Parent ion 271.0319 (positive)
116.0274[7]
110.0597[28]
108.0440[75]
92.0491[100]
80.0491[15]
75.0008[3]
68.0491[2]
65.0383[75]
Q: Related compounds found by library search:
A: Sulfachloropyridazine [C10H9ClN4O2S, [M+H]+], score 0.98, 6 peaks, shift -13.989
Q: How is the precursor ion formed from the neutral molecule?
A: [M+H]+
Q: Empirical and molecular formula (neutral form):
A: C9H10N4O2S2
Q: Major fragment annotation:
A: 116.0274 C3H6N3S+, 92.0491 C6H6N+
Q: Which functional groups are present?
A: aniline nitrogen; sulfonamide; benzene ring
Q: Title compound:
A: sulfamethizole
Q: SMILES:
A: Cc1nnc(NS(=O)(=O)c2ccc(N)cc2)s1
Q: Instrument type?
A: Orbitrap ID-X
Q: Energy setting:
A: 60% (normalized)
